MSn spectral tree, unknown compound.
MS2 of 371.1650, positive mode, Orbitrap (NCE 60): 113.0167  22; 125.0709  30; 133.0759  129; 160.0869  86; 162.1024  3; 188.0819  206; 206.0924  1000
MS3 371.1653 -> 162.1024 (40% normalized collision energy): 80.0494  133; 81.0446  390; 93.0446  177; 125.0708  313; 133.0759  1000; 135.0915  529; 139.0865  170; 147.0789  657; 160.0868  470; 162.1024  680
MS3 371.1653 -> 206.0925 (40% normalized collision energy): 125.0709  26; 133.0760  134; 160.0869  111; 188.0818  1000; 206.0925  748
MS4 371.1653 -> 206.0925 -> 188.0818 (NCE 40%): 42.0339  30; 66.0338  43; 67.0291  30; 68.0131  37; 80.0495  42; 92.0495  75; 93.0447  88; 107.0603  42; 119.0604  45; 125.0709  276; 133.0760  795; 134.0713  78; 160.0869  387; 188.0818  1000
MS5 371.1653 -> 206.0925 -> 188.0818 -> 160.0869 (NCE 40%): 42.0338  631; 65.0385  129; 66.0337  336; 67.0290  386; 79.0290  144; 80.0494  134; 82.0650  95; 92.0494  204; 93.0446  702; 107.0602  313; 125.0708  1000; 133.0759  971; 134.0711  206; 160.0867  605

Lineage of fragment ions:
C18H23N6OS+ -(C9H11N3OS)-> C9H12N3+
1. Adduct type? [M+H]+
2. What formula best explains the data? C18H22N6OS
3. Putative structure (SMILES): Cc1cc(C)n2nc(C)c(C(=O)NC3CCN(c4nccs4)CC3)c2n1
